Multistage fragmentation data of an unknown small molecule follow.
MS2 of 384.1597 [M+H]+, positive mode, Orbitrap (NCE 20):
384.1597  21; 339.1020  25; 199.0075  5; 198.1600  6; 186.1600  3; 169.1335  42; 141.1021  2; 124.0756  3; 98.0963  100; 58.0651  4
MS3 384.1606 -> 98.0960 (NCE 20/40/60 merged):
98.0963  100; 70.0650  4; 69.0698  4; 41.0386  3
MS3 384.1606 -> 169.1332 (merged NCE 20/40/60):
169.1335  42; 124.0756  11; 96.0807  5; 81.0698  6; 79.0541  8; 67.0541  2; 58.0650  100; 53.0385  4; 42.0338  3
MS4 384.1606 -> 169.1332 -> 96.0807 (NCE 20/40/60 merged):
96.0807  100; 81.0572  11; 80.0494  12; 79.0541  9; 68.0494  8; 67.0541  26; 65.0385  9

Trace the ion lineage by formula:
C19H28Cl2N3O+ -(C13H16Cl2N2O)-> C6H12N+
C19H28Cl2N3O+ -(C10H11Cl2N)-> C9H17N2O+ -(C3H7NO)-> C6H10N+
formula: C19H27Cl2N3O
smiles: CN(C)CC1CCN(C(=O)NCC2CC2c2ccc(Cl)cc2Cl)CC1
